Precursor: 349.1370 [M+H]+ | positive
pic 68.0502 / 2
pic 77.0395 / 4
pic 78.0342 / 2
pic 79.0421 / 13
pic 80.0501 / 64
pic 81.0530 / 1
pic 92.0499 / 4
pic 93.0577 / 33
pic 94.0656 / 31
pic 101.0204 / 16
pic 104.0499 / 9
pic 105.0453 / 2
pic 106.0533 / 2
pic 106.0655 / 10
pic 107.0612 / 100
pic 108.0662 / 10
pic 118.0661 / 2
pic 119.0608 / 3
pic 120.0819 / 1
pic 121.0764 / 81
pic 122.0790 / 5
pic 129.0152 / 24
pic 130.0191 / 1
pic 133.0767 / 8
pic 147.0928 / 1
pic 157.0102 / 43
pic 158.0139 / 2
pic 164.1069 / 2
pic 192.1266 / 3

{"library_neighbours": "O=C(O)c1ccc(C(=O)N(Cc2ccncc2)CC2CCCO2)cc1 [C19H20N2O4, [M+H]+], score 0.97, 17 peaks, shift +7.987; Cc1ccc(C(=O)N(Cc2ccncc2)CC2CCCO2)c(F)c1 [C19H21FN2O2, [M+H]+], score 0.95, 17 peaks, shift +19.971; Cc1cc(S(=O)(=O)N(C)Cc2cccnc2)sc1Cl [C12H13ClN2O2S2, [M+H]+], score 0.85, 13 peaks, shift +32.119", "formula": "C18H18F2N2O3", "precursor_ion": "C18H19F2N2O3+", "smiles": "O=C(c1cc(F)c(O)c(F)c1)N(Cc1ccncc1)CC1CCCO1", "instrument": "Bruker timsTOF Pro 2", "collision_energy": "60 eV", "ccs": "184.2"}
